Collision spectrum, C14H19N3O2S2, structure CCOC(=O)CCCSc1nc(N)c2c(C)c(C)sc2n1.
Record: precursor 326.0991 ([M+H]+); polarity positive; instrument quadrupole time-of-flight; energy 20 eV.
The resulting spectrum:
tall [over 30%]: m/z 280.0578 [C12H14N3OS2+]	326.0998 [C14H20N3O2S2+]
medium [5 to 30%]: m/z 87.0451 [C4H7O2+]	115.0761 [C6H11O2+]	212.0321 [C8H10N3S2+]	240.0634 [C10H14N3S2+]
